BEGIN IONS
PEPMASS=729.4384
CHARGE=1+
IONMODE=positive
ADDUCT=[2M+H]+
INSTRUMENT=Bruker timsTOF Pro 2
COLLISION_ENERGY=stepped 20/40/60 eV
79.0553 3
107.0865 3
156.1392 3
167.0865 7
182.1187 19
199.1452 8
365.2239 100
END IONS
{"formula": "C23H28N2O2", "fragments": "365.2239 C23H29N2O2+; 199.1452 C10H19N2O2+; 182.1187 C10H16NO2+; 167.0865 C13H11+; 156.1392 C9H18NO+; 107.0865 C8H11+", "smiles": "COCC1(C2CCC2)CN(C(=O)NC2CC2c2ccc3ccccc3c2)C1"}
